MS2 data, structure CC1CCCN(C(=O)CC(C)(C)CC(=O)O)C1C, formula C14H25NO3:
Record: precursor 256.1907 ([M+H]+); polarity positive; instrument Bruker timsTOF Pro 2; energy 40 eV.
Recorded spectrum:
high, > 30 % | 210.1862, 114.0916
mid, 5–30 % | 140.1079, 84.0809, 142.0868, 97.1011, 83.0495, 98.0975, 114.1282, 238.1810
low, ≤ 5 % | 126.0918, 97.0647
